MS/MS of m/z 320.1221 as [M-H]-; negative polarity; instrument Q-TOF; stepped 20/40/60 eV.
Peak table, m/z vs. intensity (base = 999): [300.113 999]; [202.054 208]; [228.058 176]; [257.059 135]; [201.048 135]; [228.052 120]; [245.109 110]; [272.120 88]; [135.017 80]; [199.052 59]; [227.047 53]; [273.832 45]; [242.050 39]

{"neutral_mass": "321.1289", "fragments": "272.120 C15H15FN3O-, 228.058 C12H7FN3O-, 228.052 C13H6F2N2-", "formula": "C16H17F2N3O2", "smiles": "CCCOc1cncc(NC(=O)C(N)c2ccc(F)cc2F)c1"}
